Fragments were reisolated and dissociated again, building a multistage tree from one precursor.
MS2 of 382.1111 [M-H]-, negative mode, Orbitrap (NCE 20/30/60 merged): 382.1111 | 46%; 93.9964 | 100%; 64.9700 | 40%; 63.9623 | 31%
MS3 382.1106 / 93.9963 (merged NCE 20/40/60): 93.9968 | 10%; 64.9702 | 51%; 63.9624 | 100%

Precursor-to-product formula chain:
C16H21ClN5O2S-, minus C15H17ClN4 gives CH4NO2S-
{"formula": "C16H22ClN5O2S", "smiles": "CNS(=O)(=O)C1CCN(Cc2nnc(-c3ccc(Cl)cc3)n2C)CC1"}
